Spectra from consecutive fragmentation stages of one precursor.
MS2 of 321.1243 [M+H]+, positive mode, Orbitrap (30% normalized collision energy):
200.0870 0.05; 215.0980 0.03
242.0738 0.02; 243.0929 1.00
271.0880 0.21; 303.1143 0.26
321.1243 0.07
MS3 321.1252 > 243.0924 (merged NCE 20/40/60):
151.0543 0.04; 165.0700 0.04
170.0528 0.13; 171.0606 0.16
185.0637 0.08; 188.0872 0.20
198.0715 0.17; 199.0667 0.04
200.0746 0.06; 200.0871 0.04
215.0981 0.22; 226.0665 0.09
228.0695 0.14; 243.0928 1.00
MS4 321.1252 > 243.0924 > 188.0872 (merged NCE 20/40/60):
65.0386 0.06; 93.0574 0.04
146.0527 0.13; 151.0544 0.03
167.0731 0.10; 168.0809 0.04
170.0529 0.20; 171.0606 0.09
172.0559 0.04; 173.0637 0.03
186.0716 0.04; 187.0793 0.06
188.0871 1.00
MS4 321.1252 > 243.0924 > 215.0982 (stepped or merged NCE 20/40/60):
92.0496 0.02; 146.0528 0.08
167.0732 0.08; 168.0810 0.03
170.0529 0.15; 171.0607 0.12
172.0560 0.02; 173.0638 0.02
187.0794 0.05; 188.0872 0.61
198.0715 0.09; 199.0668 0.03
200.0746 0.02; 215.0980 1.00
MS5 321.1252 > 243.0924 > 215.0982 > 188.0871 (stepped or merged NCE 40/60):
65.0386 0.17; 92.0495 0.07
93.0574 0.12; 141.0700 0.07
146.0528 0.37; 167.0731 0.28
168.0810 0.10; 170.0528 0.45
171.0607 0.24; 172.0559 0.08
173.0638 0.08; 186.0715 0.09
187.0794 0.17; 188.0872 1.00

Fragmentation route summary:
C16H18FN2O4+ -(C2H6O3)-> C14H12FN2O+ -(C2HNO)-> C12H11FN+
C16H18FN2O4+ -(C2H6O3)-> C14H12FN2O+ -(CO)-> C13H12FN2+ -(CHN)-> C12H11FN+
Q: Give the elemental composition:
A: C16H17FN2O4
Q: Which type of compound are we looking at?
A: Benzenoids > Benzene and substituted derivatives > Halobenzenes
Q: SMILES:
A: COC(=O)C1C(c2cccc(F)c2)c2c([nH][nH]c2=O)CC1(C)O
Q: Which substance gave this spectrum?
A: methyl 4-(3-fluorophenyl)-3,6-dihydroxy-6-methyl-4,5,6,7-tetrahydro-1H-indazole-5-carboxylate
